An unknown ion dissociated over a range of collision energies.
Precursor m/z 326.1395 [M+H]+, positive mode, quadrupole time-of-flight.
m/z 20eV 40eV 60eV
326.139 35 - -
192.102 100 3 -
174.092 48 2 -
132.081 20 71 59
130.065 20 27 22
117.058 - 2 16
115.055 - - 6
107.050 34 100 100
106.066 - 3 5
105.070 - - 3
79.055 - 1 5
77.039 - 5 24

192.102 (C11H14NO2+) is most intense at low collision energy but is overtaken by 107.050 (C7H7O+) at high collision energy.
fragments	192.102 C11H14NO2+, 174.092 C11H12NO+, 132.081 C9H10N+, 130.065 C9H8N+, 117.058 C8H7N+, 107.050 C7H7O+, 77.039 C6H5+
formula	C19H19NO4
smiles	O=C(O)CC1CCN(C(=O)Cc2ccc(O)cc2)c2ccccc21
name	2-{1-[2-(4-hydroxyphenyl)acetyl]-1,2,3,4-tetrahydroquinolin-4-yl}acetic acid
